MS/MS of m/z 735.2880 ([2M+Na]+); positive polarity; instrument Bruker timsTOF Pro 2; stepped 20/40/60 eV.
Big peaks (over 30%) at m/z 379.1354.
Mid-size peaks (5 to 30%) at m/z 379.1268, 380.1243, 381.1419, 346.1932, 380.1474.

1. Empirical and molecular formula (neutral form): C18H20N4O4
2. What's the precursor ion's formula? C36H40N8NaO8+
